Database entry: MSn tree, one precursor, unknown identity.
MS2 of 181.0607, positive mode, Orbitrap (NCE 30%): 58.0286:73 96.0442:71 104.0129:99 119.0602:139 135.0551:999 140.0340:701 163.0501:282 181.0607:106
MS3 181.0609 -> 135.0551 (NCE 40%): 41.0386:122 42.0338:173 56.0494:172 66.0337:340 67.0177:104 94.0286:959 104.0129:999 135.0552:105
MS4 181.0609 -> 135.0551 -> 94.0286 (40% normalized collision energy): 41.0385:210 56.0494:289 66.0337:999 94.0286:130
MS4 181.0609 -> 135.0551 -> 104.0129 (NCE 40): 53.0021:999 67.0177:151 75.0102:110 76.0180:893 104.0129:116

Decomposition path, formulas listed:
C8H9N2O3+ -(CH2O2)-> C7H7N2O+ -(C2H3N)-> C5H4NO+
C8H9N2O3+ -(CH2O2)-> C7H7N2O+ -(CH5N)-> C6H2NO+
How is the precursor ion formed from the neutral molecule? [M+H]+
Which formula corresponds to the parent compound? C8H8N2O3
Write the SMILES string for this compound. CNC(=O)c1cccc(C(=O)O)n1
